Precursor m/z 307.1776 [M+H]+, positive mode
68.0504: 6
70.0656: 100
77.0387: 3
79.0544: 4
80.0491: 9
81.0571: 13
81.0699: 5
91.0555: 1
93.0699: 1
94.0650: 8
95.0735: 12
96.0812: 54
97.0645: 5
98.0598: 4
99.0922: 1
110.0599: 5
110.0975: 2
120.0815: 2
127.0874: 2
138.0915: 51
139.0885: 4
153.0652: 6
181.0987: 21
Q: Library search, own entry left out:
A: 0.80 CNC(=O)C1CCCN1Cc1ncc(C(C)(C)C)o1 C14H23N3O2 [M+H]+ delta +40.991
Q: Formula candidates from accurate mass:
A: C13H27N2O4P (-1.7 ppm), C15H22N4O3 (+3.7 ppm), C12H26N4O3S (-7.3 ppm); 17 CHNOPSFCl formulas within 10 ppm
Q: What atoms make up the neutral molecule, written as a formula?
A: C15H22N4O3
Q: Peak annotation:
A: 181.0987 C9H13N2O2+, 138.0915 C8H12NO+, 96.0812 C6H10N+, 95.0735 C6H9N+, 94.0650 C6H8N+, 81.0571 C5H7N+, 80.0491 C5H6N+, 70.0656 C4H8N+
Q: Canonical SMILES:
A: CCC(NC(=O)N1CC(=O)N(C2CC2)C1)c1c(C)noc1C
Q: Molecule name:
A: 3-cyclopropyl-N-[1-(3,5-dimethyl-1,2-oxazol-4-yl)propyl]-4-oxoimidazolidine-1-carboxamide
Q: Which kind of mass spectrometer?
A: Bruker timsTOF Pro 2
Q: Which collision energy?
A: 40 eV
Q: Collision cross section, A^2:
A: 180.0
